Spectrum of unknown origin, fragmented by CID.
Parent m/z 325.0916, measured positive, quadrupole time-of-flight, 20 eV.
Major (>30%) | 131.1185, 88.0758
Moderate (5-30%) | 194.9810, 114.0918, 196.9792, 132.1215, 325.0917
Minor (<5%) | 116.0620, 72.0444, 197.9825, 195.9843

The [M+H]+ assignment implies a neutral mass of 325.0916 - 1.0073 = 324.0843 Da.
The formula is C15H21BrN2O (+1.8 ppm, RDBE 6).
Interpreting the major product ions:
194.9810 C9H8Br+, loss of C6H14N2O
131.1185 C6H15N2O+, loss of C9H7Br
116.0620 C9H8+, loss of C6H14BrN2O
114.0918 C6H12NO+, loss of C9H10BrN
88.0758 C4H10NO+, loss of C11H12BrN
We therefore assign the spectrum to CC(CC(=O)N(C)C)NC1CCc2c(Br)cccc21, a compound of formula C15H21BrN2O.
